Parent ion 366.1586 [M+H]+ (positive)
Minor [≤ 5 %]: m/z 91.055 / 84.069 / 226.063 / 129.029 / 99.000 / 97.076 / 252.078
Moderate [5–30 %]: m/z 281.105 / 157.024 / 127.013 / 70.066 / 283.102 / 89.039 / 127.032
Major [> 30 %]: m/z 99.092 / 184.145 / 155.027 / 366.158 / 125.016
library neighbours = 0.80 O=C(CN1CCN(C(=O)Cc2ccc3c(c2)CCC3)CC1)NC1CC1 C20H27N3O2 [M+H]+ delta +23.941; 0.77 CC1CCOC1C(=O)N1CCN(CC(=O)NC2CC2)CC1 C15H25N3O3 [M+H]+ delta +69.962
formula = C18H24ClN3O3
fragments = 281.105 C14H18ClN2O2+; 184.145 C9H18N3O+; 155.027 C8H8ClO+; 127.032 C7H8Cl+; 125.016 C7H6Cl+; 99.092 C5H11N2+; 89.039 C7H5+; 70.066 C4H8N+
smiles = O=C(Cc1cc(Cl)ccc1OC)N1CCN(CC(=O)NC2CC2)CC1
instrument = Bruker timsTOF Pro 2
collision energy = 20/40/60 eV combined
ccs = 189.7
